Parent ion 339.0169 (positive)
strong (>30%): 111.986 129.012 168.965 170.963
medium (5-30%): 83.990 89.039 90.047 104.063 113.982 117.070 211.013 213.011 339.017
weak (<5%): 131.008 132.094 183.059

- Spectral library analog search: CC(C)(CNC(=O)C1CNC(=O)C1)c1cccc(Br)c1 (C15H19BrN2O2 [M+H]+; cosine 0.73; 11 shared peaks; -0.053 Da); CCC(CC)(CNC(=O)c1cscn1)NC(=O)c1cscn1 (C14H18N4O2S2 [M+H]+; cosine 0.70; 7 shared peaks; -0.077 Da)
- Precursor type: [M+H]+
- Enter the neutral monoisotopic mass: 338.0088
- What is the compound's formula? C14H15BrN2OS
- Predicted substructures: amide, benzene ring, thiazole, aryl bromide
- Translate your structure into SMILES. CC(C)(CNC(=O)c1cscn1)c1ccc(Br)cc1
- MS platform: Bruker timsTOF Pro 2
- Which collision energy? 20/40/60 eV combined
- Collision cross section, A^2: 166.4
